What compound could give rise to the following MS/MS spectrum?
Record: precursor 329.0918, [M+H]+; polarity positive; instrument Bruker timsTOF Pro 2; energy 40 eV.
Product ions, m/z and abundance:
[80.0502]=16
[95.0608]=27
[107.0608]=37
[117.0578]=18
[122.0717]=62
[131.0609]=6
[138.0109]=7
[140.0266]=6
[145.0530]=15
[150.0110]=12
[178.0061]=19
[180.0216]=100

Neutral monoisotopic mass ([M+H]+): 329.0918 - 1.0073 = 328.0845 Da
Mass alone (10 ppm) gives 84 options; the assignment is C15H13ClN6O, error +1.8 ppm, RDBE 12.
Fragments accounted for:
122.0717 C6H8N3+, loss of C9H6ClN3O
107.0608 C6H7N2+, loss of C9H7ClN4O
95.0608 C5H7N2+, loss of C10H7ClN4O
80.0502 C5H6N+, loss of C10H8ClN5O
Fragment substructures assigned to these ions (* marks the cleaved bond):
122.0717 *N1CCc2nc[nH]c2C1
107.0608 *CCc1nc[nH]c1C*
Identification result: 1-(4-chlorophenyl)-4-{3H,4H,5H,6H,7H-imidazo[4,5-c]pyridine-5-carbonyl}-1H-1,2,3-triazole (C15H13ClN6O) with SMILES O=C(c1cn(-c2ccc(Cl)cc2)nn1)N1CCc2nc[nH]c2C1.
